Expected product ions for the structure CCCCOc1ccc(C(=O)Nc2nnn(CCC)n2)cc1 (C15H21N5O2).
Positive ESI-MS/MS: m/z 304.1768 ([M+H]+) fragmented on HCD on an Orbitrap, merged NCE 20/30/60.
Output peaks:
LARGE [over 30%] at m/z 121.0287 177.0911 304.1768.
MEDIUM [5 to 30%] at m/z 95.0491 151.1117 262.1300 286.1666.
SMALL [up to 5%] at m/z 154.0722.
